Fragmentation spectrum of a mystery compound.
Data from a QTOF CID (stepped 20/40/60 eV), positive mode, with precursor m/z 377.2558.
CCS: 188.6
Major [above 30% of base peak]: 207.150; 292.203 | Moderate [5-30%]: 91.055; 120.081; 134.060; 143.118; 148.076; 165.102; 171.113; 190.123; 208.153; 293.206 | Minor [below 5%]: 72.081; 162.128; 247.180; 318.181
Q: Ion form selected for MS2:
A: [M+H]+
Q: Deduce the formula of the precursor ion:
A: C20H33N4O3+
Q: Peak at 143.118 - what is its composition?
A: C7H15N2O+
Q: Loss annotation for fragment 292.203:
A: C4H7NO
Q: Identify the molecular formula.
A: C20H32N4O3
Q: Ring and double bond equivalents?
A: 7
Q: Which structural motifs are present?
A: amide, urea, benzene ring
Q: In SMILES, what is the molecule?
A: CCCNC(=O)NC(C)(C)C(=O)NCc1ccc(C(=O)N(C)C(C)C)cc1
